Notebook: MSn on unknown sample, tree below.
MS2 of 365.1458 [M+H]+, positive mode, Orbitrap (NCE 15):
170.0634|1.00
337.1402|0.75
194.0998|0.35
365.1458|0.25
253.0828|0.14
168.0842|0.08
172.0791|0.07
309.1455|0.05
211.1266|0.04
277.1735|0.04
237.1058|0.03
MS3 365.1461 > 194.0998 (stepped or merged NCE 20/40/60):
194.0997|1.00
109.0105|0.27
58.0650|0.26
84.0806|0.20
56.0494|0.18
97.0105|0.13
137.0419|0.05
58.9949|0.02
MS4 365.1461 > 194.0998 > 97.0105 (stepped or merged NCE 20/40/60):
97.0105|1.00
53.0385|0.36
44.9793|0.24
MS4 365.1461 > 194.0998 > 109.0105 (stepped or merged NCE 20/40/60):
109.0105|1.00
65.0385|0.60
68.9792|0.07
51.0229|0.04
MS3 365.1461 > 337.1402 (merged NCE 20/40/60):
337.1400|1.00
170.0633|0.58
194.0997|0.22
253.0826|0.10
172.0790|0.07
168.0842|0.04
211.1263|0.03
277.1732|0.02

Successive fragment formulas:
C17H25N4OS2+ -(C6H9N3OS)-> C11H16NS+ -(C6H11N)-> C5H5S+
C17H25N4OS2+ -(C6H9N3OS)-> C11H16NS+ -(C5H11N)-> C6H5S+
C17H25N4OS2+ -(N2)-> C17H25N2OS2+
Formula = C17H24N4OS2
Smiles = CCCc1nnsc1C(=O)NCCN1CCC(c2cccs2)CC1
